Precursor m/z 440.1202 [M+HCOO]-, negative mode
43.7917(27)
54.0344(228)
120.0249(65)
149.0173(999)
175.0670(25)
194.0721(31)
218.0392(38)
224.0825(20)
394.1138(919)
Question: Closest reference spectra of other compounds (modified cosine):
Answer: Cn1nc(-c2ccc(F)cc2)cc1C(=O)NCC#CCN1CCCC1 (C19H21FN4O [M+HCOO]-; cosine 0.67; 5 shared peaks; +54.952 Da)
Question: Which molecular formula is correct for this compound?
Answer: C20H18FN5OS
Question: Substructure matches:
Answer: amide; benzene ring; thiophene; pyrazole; aryl fluoride
Question: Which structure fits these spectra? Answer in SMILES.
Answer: Cn1nc(-c2ccc(F)cc2)cc1C(=O)NCCn1ccc(-c2ccsc2)n1
Question: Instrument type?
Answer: Orbitrap ID-X, MSn scans merged into one pseudo-MS2
Question: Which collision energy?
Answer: NCE 15/20/40/60 merged
